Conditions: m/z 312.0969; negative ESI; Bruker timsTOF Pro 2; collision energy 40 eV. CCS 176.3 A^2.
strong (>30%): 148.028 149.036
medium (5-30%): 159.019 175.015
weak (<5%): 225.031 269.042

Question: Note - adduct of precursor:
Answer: [M-H]-
Question: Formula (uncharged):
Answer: C16H15N3O4
Question: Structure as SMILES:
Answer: CC(C)Oc1cccnc1C(=O)Nc1ccc2oc(=O)[nH]c2c1
